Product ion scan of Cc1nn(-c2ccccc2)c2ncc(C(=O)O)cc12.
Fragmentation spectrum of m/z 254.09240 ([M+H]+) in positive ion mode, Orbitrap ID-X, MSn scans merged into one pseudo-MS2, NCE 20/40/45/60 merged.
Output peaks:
254.09216|100.0 [C14H12N3O2+];
237.06580|75.9 [C14H9N2O2+];
209.07095|42.7;
193.07597|22.4 [C13H9N2+];
169.07603|22.0;
210.10262|13.1 [C13H12N3+];
63.02284|11.0;
168.06820|10.2;
181.07598|8.0;
191.06033|7.8 [C13H7N2+];
208.08694|6.9 [C13H10N3+];
164.04942|6.7;
192.06811|6.6 [C13H8N2+];
208.07580|4.7;
167.06038|4.0;
140.04939|3.9
